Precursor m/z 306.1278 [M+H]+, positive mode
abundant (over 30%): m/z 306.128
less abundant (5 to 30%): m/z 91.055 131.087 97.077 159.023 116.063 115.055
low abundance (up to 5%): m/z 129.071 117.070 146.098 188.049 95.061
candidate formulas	C11H22ClF2NO4 (-0.1 ppm), C15H16F5N (+0.8 ppm), C7H21ClFN7OS (+1.4 ppm), C15H19N3O2S (+2.4 ppm), C15H16FN3O3 (+9.7 ppm); 39 CHNOPSFCl formulas within 10 ppm
formula	C15H19N3O2S
fragments	131.087 C10H11+; 116.063 C9H8+; 115.055 C9H7+; 97.077 C5H9N2+; 91.055 C7H7+
diagnostic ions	91.055 = benzyl/tropylium
smiles	Cc1cnn(C)c1S(=O)(=O)N1CCCC1c1ccccc1
instrument	Bruker timsTOF Pro 2
collision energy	stepped 20/40/60 eV
